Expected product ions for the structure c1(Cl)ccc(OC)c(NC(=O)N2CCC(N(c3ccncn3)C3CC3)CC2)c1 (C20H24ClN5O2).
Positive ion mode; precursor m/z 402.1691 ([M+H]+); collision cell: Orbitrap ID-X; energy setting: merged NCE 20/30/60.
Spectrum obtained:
42.034 3 C2H4N+
55.054 12 C4H7+
56.049 17 C3H6N+
67.054 12 C5H7+
82.065 3 C5H8N+
84.080 32 C5H10N+
91.054 6 C7H7+
109.076 13 C6H9N2+
110.060 6 C6H8NO+
136.087 41 C7H10N3+
174.103 3 C10H12N3+
219.160 5 C12H19N4+
245.140 100 C13H17N4O+
266.174 2
402.169 55 C20H25ClN5O2+
